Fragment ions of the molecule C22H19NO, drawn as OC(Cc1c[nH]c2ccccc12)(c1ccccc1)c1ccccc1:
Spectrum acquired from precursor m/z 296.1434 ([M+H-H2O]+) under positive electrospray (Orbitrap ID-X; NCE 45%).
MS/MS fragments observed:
Medium [5-30%]	91.0539, 103.0537, 191.0853, 203.0854, 205.0886, 279.1172, 281.1198
Large [30-100%]	178.0774, 179.0852, 217.0884, 218.0962, 296.1435
